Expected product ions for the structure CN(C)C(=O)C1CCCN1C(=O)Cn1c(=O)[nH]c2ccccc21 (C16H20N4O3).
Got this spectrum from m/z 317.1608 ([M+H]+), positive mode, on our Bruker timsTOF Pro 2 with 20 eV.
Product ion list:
strong (>30%): 70.0654 143.1184 147.0558 175.0507 244.1090 272.1035 317.1615
